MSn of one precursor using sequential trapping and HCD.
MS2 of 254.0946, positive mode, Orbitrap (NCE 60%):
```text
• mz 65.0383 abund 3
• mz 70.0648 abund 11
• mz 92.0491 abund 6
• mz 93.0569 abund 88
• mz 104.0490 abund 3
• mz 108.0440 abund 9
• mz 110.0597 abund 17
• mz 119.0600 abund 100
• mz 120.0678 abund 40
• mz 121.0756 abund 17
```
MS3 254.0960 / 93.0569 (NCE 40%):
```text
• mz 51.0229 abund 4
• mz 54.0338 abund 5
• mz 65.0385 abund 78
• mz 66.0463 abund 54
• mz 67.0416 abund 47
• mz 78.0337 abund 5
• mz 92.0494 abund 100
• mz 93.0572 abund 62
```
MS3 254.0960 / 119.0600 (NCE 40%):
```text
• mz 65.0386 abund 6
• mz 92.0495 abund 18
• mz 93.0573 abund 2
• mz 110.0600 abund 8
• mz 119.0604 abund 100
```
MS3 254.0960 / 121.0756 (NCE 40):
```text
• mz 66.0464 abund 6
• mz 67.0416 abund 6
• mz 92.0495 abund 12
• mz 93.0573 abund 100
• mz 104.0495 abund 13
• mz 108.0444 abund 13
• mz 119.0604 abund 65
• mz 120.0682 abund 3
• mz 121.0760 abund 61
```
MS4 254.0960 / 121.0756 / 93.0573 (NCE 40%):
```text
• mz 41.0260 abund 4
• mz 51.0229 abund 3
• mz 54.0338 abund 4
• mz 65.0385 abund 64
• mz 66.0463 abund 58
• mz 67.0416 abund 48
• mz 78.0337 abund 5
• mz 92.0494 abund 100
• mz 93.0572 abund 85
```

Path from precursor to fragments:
C11H16N3O2S+, minus C5H9N2O2S gives C6H7N+
C11H16N3O2S+, minus C4H9NO2S gives C7H7N2+
C11H16N3O2S+, minus C4H7NO2S gives C7H9N2+, minus CH2N gives C6H7N+
1. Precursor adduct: [M+H]+
2. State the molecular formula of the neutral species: C11H15N3O2S
3. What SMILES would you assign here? O=S(=O)(N1CCCC1)N1CCc2cccnc21
